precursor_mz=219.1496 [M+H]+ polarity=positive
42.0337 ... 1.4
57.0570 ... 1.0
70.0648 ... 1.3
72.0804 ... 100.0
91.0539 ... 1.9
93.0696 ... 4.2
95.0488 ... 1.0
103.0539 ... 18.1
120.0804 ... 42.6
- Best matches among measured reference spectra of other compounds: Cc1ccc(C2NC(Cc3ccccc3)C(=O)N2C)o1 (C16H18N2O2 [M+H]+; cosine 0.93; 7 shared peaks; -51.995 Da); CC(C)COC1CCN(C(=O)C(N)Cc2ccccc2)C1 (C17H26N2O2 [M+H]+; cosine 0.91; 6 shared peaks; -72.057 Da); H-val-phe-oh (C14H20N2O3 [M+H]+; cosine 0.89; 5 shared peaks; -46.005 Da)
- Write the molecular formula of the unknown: C13H18N2O
- Fragmentation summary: 120.0804 C8H10N+; 103.0539 C8H7+; 93.0696 C7H9+; 72.0804 C4H10N+
- Are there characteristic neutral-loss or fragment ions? 120.0804 = phenylalanine immonium
- Molecular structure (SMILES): CN1C(=O)C(Cc2ccccc2)NC1(C)C
- Name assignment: (5R)-(+)-2,2,3-Trimethyl-5-benzyl-4-imidazolidinone
- Which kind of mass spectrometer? Orbitrap ID-X
- CE: NCE 60
